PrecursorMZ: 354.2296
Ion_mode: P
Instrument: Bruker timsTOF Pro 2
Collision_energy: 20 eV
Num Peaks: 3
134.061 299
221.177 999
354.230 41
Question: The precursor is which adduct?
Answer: [M+H]+
Question: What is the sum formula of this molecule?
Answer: C20H27N5O
Question: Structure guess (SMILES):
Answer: Cc1cnccc1CC(=O)N1CC(c2nc(C(C)C)n[nH]2)C(C2CC2)C1
